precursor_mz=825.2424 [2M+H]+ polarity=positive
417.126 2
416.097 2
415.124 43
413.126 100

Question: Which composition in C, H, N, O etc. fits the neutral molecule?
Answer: C22H21ClN2O4
Question: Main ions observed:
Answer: 413.126 C22H22ClN2O4+
Question: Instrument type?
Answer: Bruker timsTOF Pro 2
Question: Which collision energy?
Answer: 20 eV
Question: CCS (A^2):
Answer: 266.0
